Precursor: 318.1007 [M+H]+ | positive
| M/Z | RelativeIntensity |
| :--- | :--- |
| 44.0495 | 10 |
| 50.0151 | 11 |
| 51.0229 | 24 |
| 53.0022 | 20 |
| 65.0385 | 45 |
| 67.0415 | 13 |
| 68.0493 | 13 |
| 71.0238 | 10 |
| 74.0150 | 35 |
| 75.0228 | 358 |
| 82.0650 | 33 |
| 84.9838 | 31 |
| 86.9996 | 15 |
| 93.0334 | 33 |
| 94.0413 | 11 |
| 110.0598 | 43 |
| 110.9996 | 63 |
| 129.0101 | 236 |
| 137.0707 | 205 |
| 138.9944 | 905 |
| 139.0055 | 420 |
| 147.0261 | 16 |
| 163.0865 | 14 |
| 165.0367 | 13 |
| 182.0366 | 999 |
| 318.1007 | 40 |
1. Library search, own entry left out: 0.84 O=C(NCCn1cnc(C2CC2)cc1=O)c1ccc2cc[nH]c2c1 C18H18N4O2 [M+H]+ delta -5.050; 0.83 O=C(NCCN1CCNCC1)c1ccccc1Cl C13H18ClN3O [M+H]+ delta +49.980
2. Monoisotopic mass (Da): 317.0931
3. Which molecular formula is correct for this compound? C16H16ClN3O2
4. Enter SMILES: O=C(NCCn1cnc(C2CC2)cc1=O)c1ccc(Cl)cc1
5. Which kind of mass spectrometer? Orbitrap ID-X, MSn scans merged into one pseudo-MS2
6. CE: stepped or merged NCE 20/30/40/60
